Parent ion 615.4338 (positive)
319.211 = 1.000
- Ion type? [2M+Na]+
- What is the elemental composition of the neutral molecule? C15H28N4O2
- Top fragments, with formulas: 319.211 C15H28N4NaO2+
- From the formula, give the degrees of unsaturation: 4
- MS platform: Bruker timsTOF Pro 2
- Collision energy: 20 eV
- CCS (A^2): 244.7
